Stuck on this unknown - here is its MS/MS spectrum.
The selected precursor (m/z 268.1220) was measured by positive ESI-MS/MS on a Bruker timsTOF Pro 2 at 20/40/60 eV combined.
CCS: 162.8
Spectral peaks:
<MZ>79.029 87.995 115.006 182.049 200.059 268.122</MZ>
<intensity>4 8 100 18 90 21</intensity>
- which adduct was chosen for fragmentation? [M+H]+
- Neutral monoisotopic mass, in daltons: 267.1138
- Can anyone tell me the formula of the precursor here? C13H19ClN3O+
- Annotate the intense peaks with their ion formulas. 200.059 C8H11ClN3O+; 182.049 C8H9ClN3+; 115.006 C4H4ClN2+
- What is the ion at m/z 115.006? C4H4ClN2+
- Anyone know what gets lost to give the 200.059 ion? C5H8
- Anyone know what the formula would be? C13H18ClN3O
- Total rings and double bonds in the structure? 6
- Which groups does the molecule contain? amide, pyrazole, aryl chloride
- Write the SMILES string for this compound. O=C(Cn1cc(Cl)cn1)N(C1CCCC1)C1CC1
